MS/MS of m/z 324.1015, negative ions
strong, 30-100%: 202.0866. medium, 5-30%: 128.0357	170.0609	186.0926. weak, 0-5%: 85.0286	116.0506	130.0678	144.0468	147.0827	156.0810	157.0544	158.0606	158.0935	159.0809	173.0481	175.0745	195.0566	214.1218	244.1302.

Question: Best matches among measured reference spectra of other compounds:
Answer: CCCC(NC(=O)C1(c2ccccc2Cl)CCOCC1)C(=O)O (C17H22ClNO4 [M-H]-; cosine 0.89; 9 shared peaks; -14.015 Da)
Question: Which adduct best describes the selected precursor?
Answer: [M-H]-
Question: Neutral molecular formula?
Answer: C16H20ClNO4
Question: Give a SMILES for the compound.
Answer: CCC(NC(=O)C1(c2ccccc2Cl)CCOCC1)C(=O)O
Question: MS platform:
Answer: Bruker timsTOF Pro 2
Question: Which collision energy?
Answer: 40 eV
Question: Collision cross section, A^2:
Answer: 184.5
